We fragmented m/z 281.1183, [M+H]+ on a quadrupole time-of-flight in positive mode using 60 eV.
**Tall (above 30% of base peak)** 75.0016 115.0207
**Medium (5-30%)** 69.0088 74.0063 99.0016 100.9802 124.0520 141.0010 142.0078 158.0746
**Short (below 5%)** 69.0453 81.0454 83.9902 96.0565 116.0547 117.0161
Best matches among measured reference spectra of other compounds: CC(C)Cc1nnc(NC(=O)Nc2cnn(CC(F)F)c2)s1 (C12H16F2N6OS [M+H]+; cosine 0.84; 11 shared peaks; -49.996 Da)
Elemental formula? C11H16N6OS
Precursor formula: C11H17N6OS+
Main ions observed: 142.0078 C4H4N3OS+, 141.0010 C4H3N3OS+, 124.0520 C5H6N3O+, 99.0016 C3H3N2S+, 96.0565 C4H6N3+, 83.9902 C3H2NS+, 81.0454 C4H5N2+, 69.0453 C3H5N2+
Assigned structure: CC(C)Cc1nnc(NC(=O)Nc2cnn(C)c2)s1
Compound: 1-(1-methyl-1H-pyrazol-4-yl)-3-[5-(2-methylpropyl)-1,3,4-thiadiazol-2-yl]urea
